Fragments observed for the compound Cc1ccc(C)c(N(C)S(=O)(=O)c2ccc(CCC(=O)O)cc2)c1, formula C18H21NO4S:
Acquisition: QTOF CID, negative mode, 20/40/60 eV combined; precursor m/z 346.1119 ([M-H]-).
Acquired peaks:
346.1125 999
167.0175 737
168.0250 700
134.0976 292
139.9938 204
302.1232 170
103.0560 161
119.0502 90
148.0529 68
76.0323 55
104.0637 44
198.0596 27
CCS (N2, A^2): 178.1
